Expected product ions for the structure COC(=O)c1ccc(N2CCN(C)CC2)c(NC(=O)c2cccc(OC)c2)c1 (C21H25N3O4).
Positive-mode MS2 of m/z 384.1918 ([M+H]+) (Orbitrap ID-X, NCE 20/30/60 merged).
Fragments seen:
abundant (30-100%) at m/z 125.0596, 135.0438, 384.1923.
less abundant (5-30%) at m/z 77.0384, 95.0490, 107.0490.
low abundance (0-5%) at m/z 79.0540, 92.0255, 245.1161.
